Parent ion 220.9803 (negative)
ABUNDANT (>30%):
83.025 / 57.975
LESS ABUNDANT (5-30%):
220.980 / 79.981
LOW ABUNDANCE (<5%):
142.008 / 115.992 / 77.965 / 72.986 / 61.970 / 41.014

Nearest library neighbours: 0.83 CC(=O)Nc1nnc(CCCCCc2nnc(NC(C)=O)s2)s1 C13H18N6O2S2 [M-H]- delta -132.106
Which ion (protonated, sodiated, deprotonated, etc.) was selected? [M-H]-
Which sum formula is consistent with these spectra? C4H6N4O3S2
Substance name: acetazolamide
What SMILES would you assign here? S(N)(=O)(=O)c1nnc(NC(C)=O)s1
Which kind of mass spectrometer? Orbitrap ID-X
Collision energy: 30% (normalized)
